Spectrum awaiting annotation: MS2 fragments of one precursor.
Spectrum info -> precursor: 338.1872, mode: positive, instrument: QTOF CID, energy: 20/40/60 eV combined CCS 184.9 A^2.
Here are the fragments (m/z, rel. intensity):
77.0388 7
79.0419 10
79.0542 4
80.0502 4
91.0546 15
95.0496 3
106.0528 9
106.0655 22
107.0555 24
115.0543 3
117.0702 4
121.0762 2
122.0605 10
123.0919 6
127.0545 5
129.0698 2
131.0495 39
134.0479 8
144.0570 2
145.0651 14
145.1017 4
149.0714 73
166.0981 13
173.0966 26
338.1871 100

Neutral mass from [M+H]+: 338.1872 - 1.0073 = 337.1799 Da.
Exam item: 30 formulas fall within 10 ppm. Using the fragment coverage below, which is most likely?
C17H24FN3O3 -0.7 ppm, 91%
C20H23N3O2 +2.7 ppm, 91%
C13H20FN9O +7.2 ppm, 91%
C17H27N3O2S -7.3 ppm, 91%
Coverage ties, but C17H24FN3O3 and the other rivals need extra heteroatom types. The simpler C20H23N3O2 is right (+2.7 ppm; RDBE 11).
Going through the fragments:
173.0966 C12H13O+, loss of C8H11N3O
166.0981 C8H12N3O+, loss of C12H12O
149.0714 C8H9N2O+, loss of C12H15NO
145.0651 C10H9O+, loss of C10H15N3O
131.0495 C9H7O+, loss of C11H17N3O
106.0655 C7H8N+, loss of C13H16N2O2
91.0546 C7H7+, loss of C13H17N3O2; benzyl/tropylium
Cleavage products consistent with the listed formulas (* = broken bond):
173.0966 *C1CC2(CCC2)Oc2ccccc21
166.0981 *NC(=O)NC(C)c1cccnc1
149.0714 *C(=O)NC(C)c1cccnc1
145.0651 *c1ccccc1OC1(*)CCC1
Formula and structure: C20H23N3O2; CC(NC(=O)NC1CC2(CCC2)Oc2ccccc21)c1cccnc1
